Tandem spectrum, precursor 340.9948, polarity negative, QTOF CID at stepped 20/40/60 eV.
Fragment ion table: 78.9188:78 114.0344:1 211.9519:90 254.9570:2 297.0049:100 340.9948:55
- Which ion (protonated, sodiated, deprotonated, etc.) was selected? [M-H]-
- Best-fit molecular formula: C13H12BrFN2O3
- Functional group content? carboxylic acid, amide, benzene ring, indole, aryl fluoride, aryl bromide
- Enter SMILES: CCC(NC(=O)c1cc2c(F)c(Br)ccc2[nH]1)C(=O)O
